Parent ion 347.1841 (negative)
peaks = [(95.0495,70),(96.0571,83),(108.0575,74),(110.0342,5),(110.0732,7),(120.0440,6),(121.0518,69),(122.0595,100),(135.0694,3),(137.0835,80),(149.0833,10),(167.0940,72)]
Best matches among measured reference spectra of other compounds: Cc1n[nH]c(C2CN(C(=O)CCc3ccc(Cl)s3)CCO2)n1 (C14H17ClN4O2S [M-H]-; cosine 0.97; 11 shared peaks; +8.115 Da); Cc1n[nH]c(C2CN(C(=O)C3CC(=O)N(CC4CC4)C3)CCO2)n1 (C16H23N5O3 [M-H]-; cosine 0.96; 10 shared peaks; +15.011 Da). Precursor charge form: [M-H]-. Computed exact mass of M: 348.1910. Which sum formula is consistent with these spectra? C16H24N6O3. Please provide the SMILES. C(=O)(CCCc1nc(C(C)C)no1)N1CCOC(c2nc(C)n[nH]2)C1. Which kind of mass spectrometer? Bruker timsTOF Pro 2. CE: 60 eV. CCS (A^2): 188.8.
